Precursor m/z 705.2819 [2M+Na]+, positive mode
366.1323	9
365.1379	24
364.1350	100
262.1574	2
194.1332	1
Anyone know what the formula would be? C17H24FNO3S. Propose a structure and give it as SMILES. CC(CS(C)(=O)=O)C(=O)N1CCC(Cc2ccc(F)cc2)CC1. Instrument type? Bruker timsTOF Pro 2. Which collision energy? 60 eV. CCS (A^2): 262.0.
